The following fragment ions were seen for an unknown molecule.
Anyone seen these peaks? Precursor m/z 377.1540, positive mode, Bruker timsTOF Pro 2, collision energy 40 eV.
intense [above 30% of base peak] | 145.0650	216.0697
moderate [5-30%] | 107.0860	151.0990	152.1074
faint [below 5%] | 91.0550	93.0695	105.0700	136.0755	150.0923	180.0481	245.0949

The [M+H]+ assignment implies a neutral mass of 377.1540 - 1.0073 = 376.1467 Da.
Accurate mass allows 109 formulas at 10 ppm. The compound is C19H24N2O4S (+2.8 ppm, 9 rings plus double bonds).
Subformula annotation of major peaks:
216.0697 C9H14NO3S+, loss of C10H11NO
152.1074 C9H14NO+, loss of C10H11NO3S
151.0990 C9H13NO+, loss of C10H12NO3S
150.0923 C9H12NO+, loss of C10H13NO3S
145.0650 C10H9O+, loss of C9H16N2O3S
107.0860 C8H11+, loss of C11H14N2O4S
105.0700 C8H9+, loss of C11H16N2O4S
Substructures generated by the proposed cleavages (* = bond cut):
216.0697 *C(=O)N1CCCC2(CCS(=O)(=O)C2)C1
145.0650 *Cc1oc2ccccc2c1C
Assigned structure N(Cc1oc2ccccc2c1C)C(=O)N1CCCC2(CCS(=O)(=O)C2)C1; molecular formula C19H24N2O4S.
